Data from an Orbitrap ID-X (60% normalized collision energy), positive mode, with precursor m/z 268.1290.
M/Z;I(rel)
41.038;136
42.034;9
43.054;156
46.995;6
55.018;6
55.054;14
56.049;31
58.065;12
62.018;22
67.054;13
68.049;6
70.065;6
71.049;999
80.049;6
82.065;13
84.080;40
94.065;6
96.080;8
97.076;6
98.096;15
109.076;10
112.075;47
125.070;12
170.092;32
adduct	[M+H]+
candidate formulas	C10H19F2N3OS (+0.1 ppm), C12H17N3O4 (-0.7 ppm), C12H23ClFNS (-2.4 ppm), C7H18ClN7O2 (+2.5 ppm), C13H18FN3S (+4.4 ppm); 6 CHNOPSFCl formulas within 5 ppm
formula	C12H17N3O4
precursor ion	C12H18N3O4+
fragments	112.075 C6H10NO+, 84.080 C5H10N+, 71.049 C4H7O+, 43.054 C3H7+, 41.038 C3H5+
diagnostic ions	84.080 = tetrahydropyridinium (piperidine type)
smiles	c1(C2CCN(C(=O)C3CCCO3)CC2)n[nH]c(=O)o1
